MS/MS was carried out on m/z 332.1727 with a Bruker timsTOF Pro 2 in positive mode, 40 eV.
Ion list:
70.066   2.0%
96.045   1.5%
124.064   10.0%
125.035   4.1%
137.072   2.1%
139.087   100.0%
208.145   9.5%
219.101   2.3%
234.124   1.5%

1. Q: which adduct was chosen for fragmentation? [M+H]+
2. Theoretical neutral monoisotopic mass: 331.1644
3. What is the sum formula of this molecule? C16H21N5O3
4. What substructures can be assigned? urea, pyridine, pyrrolidine
5. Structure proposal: c1onc(NC(=O)N2CCC(Oc3cccnc3N(C)C)C2)c1C
6. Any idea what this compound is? 3-{[2-(dimethylamino)pyridin-3-yl]oxy}-N-(4-methyl-1,2-oxazol-3-yl)pyrrolidine-1-carboxamide
